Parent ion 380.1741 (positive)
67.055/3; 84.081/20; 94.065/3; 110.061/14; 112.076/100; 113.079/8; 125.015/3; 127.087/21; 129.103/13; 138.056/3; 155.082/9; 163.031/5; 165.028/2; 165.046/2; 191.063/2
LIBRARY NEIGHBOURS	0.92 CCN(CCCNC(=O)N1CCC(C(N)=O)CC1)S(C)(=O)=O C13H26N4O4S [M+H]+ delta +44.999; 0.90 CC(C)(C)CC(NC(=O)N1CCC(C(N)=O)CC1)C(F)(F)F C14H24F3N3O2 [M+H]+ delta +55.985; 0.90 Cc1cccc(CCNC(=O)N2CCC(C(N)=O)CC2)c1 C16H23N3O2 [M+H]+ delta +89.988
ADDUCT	[M+H]+
NEUTRAL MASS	379.1663
CANDIDATE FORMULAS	C11H28Cl2FN7O2 (+0.7 ppm), C19H26ClN3O3 (+1.5 ppm), C22H22FN3O2 (-7.3 ppm), C15H21F4N5O2 (+9.7 ppm); 80 CHNOPSFCl formulas within 10 ppm
FORMULA	C19H26ClN3O3
DIAGNOSTIC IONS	125.015 = chlorobenzyl, 84.081 = tetrahydropyridinium (piperidine type)
GROUPS	amide; urea; benzene ring; piperidine; aryl chloride
SMILES	NC(=O)C1CCN(C(=O)NCC2(c3cccc(Cl)c3)CCOCC2)CC1
INSTRUMENT	Bruker timsTOF Pro 2
COLLISION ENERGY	40 eV
CCS	185.4
